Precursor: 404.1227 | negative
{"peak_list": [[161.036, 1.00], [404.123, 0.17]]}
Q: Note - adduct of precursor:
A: [M-H]-
Q: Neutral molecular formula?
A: C20H18F3N3O3
Q: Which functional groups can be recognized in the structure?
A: amide, benzene ring, pyrimidine, trifluoromethyl
Q: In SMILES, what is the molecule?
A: CN(Cc1ccccc1C(F)(F)F)C(=O)CCn1c(=O)[nH]c(=O)c2ccccc21
Q: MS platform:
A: Bruker timsTOF Pro 2
Q: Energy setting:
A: stepped 20/40/60 eV
Q: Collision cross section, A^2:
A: 185.3
